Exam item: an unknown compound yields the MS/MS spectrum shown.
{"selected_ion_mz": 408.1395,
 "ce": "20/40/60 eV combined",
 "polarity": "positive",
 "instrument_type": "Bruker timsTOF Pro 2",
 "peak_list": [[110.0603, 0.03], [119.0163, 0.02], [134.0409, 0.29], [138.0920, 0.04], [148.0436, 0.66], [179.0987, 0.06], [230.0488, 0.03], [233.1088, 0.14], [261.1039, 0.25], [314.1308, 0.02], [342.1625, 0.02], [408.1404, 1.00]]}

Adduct [M+H]+ -> M = 408.1395 - 1.0073 = 407.1322 Da
Elemental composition C19H22FN3O4S (+1.8 ppm, RDBE 10), picked from 155 formulas within 10 ppm.
Given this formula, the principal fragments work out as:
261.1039 C14H14FN2O2+, loss of C5H9NO2S
233.1088 C13H14FN2O+, loss of C6H9NO3S
230.0488 C9H12NO4S+, loss of C10H11FN2
179.0987 C10H12FN2+, loss of C9H11NO4S
148.0436 C5H10NO2S+, loss of C14H13FN2O2
134.0409 C8H5FN+, loss of C11H18N2O4S
ID: CCN(Cc1ccc(C#N)cc1F)C(=O)C1CC(=O)N(C2CCS(=O)(=O)C2)C1  FORMULA: C19H22FN3O4S
